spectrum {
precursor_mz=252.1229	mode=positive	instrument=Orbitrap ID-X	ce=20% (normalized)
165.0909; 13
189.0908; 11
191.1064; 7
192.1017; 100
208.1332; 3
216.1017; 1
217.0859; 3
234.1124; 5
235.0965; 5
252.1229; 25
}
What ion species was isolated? [M+H]+
Which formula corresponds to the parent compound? C13H17NO4
Calculated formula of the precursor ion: C13H18NO4+
Superclass/class: Organoheterocyclic compounds > Tetrahydroisoquinolines
Output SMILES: COc1cc2c(cc1OC)C(CC(=O)O)NCC2
